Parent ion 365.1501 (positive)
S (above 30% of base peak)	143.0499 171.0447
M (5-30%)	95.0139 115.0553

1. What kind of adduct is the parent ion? [M+H]+
2. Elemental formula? C21H20N2O4
3. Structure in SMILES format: O=C(NC1CCN(C(=O)c2ccco2)CC1)c1cc(O)c2ccccc2c1
4. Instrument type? Bruker timsTOF Pro 2
5. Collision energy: 40 eV
6. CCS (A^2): 190.0
